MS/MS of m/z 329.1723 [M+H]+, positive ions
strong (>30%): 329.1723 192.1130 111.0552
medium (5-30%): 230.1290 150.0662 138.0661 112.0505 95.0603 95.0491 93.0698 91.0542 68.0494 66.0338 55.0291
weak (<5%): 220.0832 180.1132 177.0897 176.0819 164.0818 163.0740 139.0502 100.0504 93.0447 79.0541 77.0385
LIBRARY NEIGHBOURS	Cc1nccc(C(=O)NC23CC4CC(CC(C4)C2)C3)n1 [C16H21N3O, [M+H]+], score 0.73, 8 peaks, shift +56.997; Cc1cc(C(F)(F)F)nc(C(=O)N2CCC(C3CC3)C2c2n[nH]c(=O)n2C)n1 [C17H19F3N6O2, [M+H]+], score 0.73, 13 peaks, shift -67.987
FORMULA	C16H20N6O2
GROUPS	amide, pyrrolidine, pyrimidine
SMILES	Cc1ccnc(C(=O)N2CCC(C3CC3)C2c2n[nH]c(=O)n2C)n1
INSTRUMENT	Orbitrap ID-X, MSn scans merged into one pseudo-MS2
COLLISION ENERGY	merged NCE 20/30/40/60
